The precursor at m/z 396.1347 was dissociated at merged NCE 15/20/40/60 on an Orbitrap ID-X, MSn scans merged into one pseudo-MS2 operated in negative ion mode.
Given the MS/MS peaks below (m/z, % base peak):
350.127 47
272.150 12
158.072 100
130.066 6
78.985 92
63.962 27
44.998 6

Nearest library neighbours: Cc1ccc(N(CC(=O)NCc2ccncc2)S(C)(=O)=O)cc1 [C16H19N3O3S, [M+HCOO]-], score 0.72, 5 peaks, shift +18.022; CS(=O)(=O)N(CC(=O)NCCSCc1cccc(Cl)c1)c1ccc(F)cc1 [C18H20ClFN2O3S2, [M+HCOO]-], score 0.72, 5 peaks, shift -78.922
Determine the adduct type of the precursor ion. [M+HCOO]-
Which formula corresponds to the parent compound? C15H21N5O3S
Give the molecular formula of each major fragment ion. 78.985 CH3O2S-, 63.962 O2S-
SMILES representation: CS(=O)(=O)N(C)CC(=O)NCCn1nc(-c2ccncc2)cc1C
